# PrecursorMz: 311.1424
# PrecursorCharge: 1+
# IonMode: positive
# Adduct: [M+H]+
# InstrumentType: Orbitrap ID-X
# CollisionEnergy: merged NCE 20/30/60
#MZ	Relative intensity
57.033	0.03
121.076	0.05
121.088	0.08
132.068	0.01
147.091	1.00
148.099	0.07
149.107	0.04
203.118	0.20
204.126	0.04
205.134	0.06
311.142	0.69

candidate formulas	C15H22N2O3S (0.0 ppm), C13H24F2N2S2 (+0.7 ppm), C14H24ClFO4 (+1.3 ppm), C13H24FO5P (+1.9 ppm), C18H18F4 (+2.1 ppm); 16 CHNOPSFCl formulas within 5 ppm
formula	C15H22N2O3S
rdbe	6
groups	amide; aniline nitrogen; sulfonamide; benzene ring
smiles	CCC(=O)N1CCCc2cc(NS(=O)(=O)C(C)C)ccc21
